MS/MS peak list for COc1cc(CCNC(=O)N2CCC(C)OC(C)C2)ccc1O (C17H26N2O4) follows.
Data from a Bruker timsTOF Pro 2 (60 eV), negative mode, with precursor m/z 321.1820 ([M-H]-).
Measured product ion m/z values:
big peaks (over 30%): 93.035 [C6H5O-] 121.029 [C7H5O2-]. mid-size peaks (5 to 30%): 134.037 [C8H6O2-].
Collision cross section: 176.1
